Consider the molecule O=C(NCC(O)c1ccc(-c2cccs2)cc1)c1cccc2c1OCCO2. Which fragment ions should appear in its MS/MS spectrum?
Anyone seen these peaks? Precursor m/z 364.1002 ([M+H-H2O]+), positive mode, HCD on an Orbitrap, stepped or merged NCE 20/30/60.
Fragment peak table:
strong (>30%): 163.0388
medium (5-30%): 107.0124 107.0488 364.0996
weak (<5%): 79.0539 121.0280 135.0438
